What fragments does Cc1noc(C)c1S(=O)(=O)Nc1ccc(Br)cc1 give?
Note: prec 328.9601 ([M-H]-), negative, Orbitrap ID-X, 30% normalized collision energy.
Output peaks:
peak	m/e	abundance	Ion
1	63.962	30	O2S-
2	68.014	28
3	78.918	746	Br-
4	169.960	999	C6H5BrN-
5	170.048	36
6	194.956	22
7	211.971	42
8	233.922	55	C6H5BrNO2S-
9	328.959	769	C11H10BrN2O3S-
